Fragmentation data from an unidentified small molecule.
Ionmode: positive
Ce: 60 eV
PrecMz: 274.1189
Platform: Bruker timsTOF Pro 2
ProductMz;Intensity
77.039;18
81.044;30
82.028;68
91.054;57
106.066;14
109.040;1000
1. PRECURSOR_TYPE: [M+H]+
2. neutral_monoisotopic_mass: 273.1113
3. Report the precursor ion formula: C14H16N3O3+
4. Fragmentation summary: 109.040 C5H5N2O+, 91.054 C7H7+, 81.044 C4H5N2+
5. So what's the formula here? C14H15N3O3
6. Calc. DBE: 9
7. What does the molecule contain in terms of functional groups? carboxylic acid, amide, benzene ring, pyrazole
8. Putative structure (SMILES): Cn1cc(C(=O)Nc2ccc(CCC(=O)O)cc2)cn1
